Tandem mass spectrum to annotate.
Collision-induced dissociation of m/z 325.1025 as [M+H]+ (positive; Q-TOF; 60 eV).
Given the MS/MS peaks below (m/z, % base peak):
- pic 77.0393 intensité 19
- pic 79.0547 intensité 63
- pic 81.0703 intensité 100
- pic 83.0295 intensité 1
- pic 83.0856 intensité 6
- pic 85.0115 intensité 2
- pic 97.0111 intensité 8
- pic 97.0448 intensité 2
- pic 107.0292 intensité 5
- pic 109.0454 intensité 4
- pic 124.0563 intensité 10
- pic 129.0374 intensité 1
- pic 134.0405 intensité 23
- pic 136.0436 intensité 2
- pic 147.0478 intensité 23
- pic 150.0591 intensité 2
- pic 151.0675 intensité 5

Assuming [M+H]+, subtracting the adduct gives 325.1025 - 1.0073 = 324.0952 Da for the neutral.
Mass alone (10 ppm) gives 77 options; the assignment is C15H17FN2O3S, error +2.6 ppm, RDBE 8.
Fragments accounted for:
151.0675 C8H8FN2+, loss of C7H10O3S
147.0478 C6H11O2S+, loss of C9H7FN2O
107.0292 C7H4F+, loss of C8H14N2O3S
83.0856 C6H11+, loss of C9H7FN2O3S
81.0703 C6H9+, loss of C9H9FN2O3S
Fragment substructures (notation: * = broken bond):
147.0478 *CC1CCCS(=O)(=O)C1
107.0292 *c1cc(F)ccc1C
Compound: 3-{[3-(5-fluoro-2-methylphenyl)-1,2,4-oxadiazol-5-yl]methyl}-1lambda6-thiane-1,1-dione. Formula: C15H17FN2O3S. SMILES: Cc1ccc(F)cc1-c1noc(CC2CCCS(=O)(=O)C2)n1.
